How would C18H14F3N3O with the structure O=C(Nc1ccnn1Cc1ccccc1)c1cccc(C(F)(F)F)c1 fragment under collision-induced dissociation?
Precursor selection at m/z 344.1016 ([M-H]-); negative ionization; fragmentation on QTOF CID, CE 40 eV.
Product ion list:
145.0272	100	C7H4F3-
252.0386	87	C11H5F3N3O-
344.1011	46	C18H13F3N3O-
108.0201	19	C4H2N3O-
198.0668	13	C11H8N3O-
213.0280	7
107.0121	5
